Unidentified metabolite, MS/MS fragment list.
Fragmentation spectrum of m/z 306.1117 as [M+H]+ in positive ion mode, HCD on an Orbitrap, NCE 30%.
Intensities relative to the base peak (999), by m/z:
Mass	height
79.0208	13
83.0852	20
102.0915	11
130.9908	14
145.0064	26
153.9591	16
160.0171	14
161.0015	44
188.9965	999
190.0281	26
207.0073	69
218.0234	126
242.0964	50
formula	C11H19N3O5S
smiles	N(CC(C)(O)C(C)C)S(=O)(=O)c1cnn(CC(=O)O)c1
